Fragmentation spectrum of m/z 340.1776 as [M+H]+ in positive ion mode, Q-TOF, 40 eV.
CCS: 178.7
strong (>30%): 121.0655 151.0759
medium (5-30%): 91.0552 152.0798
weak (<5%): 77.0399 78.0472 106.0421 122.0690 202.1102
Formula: C18H21N5O2
Smiles: COc1ccc(CN(c2ncnc3c2cnn3C)C2CC2)c(OC)c1
